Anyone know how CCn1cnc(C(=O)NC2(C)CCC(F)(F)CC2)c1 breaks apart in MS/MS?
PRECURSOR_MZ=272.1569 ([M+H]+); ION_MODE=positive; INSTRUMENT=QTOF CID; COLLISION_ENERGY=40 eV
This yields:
```
93.0709 , 0.04
95.0250 , 0.14 [C4H3N2O+]
113.0770 , 0.06 [C7H10F+]
123.0561 , 1.00 [C6H7N2O+]
```
